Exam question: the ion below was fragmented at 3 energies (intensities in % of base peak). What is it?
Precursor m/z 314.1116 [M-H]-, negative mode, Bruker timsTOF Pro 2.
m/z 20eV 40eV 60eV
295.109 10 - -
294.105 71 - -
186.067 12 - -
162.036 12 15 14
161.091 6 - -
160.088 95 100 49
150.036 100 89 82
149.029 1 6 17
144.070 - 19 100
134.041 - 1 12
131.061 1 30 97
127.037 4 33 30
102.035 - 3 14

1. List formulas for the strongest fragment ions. 294.105 C17H13FN3O-; 186.067 C10H8N3O-; 162.036 C9H5FNO-; 160.088 C9H10N3-; 150.036 C8H5FNO-; 149.029 C8H4FNO-; 134.041 C8H5FN-; 131.061 C8H7N2-
2. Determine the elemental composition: C17H15F2N3O
3. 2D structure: N(Cc1nc2cc(C)ccc2[nH]1)C(=O)Cc1c(F)cccc1F
